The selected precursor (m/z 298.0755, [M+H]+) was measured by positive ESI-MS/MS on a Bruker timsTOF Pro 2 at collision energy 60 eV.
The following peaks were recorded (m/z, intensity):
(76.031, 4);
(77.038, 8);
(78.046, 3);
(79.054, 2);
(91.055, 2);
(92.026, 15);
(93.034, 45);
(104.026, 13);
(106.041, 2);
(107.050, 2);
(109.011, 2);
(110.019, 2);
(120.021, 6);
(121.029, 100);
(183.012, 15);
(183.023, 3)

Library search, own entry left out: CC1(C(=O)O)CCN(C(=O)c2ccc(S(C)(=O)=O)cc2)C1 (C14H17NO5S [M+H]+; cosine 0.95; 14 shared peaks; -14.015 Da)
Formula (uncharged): C13H15NO5S
Annotation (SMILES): O=C(O)C1(CNC(=O)c2ccc(S(C)(=O)=O)cc2)CC1
